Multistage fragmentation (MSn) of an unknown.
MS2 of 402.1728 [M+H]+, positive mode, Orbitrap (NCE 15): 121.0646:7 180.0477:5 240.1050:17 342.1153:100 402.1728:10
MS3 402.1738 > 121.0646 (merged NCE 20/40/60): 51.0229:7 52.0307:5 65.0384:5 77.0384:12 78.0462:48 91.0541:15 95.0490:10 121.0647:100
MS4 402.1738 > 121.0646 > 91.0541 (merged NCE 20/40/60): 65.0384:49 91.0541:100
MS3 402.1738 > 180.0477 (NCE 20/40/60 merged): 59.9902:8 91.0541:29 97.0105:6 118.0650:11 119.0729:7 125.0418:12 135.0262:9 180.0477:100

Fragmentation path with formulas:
C22H28NO4S+ -(C14H19NO3S)-> C8H9O+ -(CH2O)-> C7H7+
C22H28NO4S+ -(C13H18O3)-> C9H10NOS+
1. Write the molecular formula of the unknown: C22H27NO4S
2. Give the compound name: propyl 2-{[3-(4-methoxyphenyl)propanoyl]amino}-4,5,6,7-tetrahydro-1-benzothiophene-3-carboxylate
3. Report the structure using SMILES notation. O(C)c1ccc(CCC(=O)Nc2sc3c(c2C(=O)OCCC)CCCC3)cc1
